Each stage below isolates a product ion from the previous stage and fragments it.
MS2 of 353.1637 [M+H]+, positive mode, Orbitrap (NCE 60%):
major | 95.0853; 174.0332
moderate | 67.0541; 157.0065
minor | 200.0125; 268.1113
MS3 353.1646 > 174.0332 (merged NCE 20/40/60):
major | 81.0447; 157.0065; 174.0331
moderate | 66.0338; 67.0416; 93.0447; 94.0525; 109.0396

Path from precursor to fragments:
C16H25N4O3S+ -(C11H17NO)-> C5H8N3O2S+
1. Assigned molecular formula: C16H24N4O3S
2. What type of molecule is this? Monoterpenoids
3. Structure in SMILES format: CC(C)NC(=O)NS(=O)(=O)c1cnccc1NC1CC2CCC1C2
